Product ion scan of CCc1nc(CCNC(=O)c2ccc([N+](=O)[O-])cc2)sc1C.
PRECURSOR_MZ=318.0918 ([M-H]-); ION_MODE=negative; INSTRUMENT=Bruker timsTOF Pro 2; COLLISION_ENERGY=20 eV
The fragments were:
strong (>30%): 165.031 178.038 318.092
medium (5-30%): 122.024 140.052
weak (<5%): 148.040
